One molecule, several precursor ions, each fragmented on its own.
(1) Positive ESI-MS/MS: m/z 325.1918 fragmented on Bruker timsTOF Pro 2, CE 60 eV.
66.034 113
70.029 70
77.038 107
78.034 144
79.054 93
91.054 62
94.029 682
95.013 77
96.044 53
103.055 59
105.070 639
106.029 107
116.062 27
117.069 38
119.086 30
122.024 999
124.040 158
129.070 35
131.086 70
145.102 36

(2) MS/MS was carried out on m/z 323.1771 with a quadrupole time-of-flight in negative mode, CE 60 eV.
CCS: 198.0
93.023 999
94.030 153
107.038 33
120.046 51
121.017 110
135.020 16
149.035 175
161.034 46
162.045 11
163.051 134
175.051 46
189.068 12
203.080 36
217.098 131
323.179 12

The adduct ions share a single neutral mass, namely 324.1845 from 325.1918 as [M+H]+, 324.1844 from 323.1771 as [M-H]-.
Formula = C20H24N2O2
Fragments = from the [M-H]- precursor, 217.098 C12H13N2O2-; 163.051 C8H7N2O2-; 149.035 C7H5N2O2-; 94.030 C5H4NO-; 93.023 C5H3NO-
Smiles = Cc1ccc(CCC2CCN(C(=O)c3ccc(O)nc3)CC2)cc1
